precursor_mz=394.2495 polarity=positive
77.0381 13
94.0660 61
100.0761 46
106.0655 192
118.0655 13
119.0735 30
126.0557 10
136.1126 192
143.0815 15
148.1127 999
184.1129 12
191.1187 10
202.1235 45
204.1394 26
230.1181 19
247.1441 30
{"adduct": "[M+H]+", "neutral_mass": "393.2416", "candidate_formulas": "C24H31N3O2 (+1.5 ppm), C23H36ClNO2 (-3.1 ppm), C18H36ClN3O4 (+7.1 ppm); 36 CHNOPSFCl formulas within 10 ppm", "formula": "C24H31N3O2", "rdbe": "11", "smiles": "CCCNc1ccc(CNC(=O)N2CCCC3OC(c4ccccc4)CC32)cc1", "instrument": "Bruker timsTOF Pro 2", "collision_energy": "stepped 20/40/60 eV", "ccs": "206.8"}
